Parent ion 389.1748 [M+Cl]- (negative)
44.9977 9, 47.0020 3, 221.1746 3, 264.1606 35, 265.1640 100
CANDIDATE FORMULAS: C20H26N4O2 (-0.5 ppm), C11H28FN8O2P (-0.8 ppm), C17H30ClF3N2 (+1.2 ppm), C15H29F3N4S (-3.1 ppm), C15H26F4N4O (+3.2 ppm); 18 CHNOPSFCl formulas within 5 ppm
FORMULA: C20H26N4O2
PRECURSOR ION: C20H26ClN4O2-
SMILES: CCC(C(=O)NC1CCCN(c2cccnn2)C1)c1ccc(OC)cc1
INSTRUMENT: Orbitrap ID-X
COLLISION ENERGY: NCE 20%
